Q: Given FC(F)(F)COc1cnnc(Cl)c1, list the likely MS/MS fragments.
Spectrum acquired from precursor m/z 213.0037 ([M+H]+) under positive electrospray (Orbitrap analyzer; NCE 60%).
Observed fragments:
m/z 68.0132|100%, 131.0013|61% "C4H4ClN2O+", 101.9983|23% "C3H3ClN2+", 129.9934|5% "C4H3ClN2O+", 213.0049|5% "C6H5ClF3N2O+", 113.9984|2% "C4H3ClN2+", 67.0292|2% "C3H3N2+".
